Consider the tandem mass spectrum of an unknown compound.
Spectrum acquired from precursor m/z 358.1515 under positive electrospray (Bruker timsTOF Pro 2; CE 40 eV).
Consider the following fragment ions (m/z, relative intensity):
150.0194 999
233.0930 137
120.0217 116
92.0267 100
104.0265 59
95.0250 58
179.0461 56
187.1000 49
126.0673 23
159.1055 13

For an [M+H]+ ion, the uncharged species has mass 358.1515 - 1.0073 = 357.1442 Da.
65 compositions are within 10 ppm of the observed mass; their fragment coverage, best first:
C17H19N5O4 +1.5 ppm, 100%
C14H20FN5O5 -1.7 ppm, 100%
C15H24N3O5P -3.2 ppm, 100%
Parsimony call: C17H19N5O4 (+1.5 ppm, RDBE 11) beats C14H20FN5O5, which covers the fragments equally but needs more heteroatom kinds.
Peak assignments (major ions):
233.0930 C12H13N2O3+, loss of C5H7N3O
179.0461 C8H7N2O3+, loss of C9H13N3O
150.0194 C7H4NO3+, loss of C10H16N4O
95.0250 C4H3N2O+, loss of C13H17N3O3
Fragment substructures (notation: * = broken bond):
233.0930 *C1CCCN(C(=O)c2ccc([N+](=O)[O-])cc2)C1
150.0194 *C(=O)c1ccc([N+](=O)[O-])cc1
95.0250 *C(=O)c1ccn(*)n1
Note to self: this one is CNC(=O)c1ccn(C2CCCN(C(=O)c3ccc([N+](=O)[O-])cc3)C2)n1, C17H19N5O4.
